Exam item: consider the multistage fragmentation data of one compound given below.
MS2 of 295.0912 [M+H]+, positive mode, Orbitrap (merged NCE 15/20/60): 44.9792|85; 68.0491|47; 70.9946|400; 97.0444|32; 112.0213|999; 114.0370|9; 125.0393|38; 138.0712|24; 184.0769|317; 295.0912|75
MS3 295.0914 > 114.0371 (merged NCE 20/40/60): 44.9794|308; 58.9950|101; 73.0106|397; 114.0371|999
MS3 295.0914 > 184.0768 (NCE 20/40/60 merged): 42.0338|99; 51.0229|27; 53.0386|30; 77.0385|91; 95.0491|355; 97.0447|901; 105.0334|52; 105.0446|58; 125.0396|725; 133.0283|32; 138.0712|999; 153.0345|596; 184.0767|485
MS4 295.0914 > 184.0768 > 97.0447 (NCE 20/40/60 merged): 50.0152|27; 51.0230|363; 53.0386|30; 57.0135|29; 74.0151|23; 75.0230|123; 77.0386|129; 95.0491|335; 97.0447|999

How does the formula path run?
C14H16FN2O2S+ -(C9H8FNO2)-> C5H8NS+
C14H16FN2O2S+ -(C5H5NS)-> C9H11FNO2+ -(C3H5NO2)-> C6H6F+
Question: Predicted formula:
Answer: C14H15FN2O2S
Question: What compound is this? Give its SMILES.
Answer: c1nc(C)sc1CN(C)C(C(=O)O)c1ccccc1F
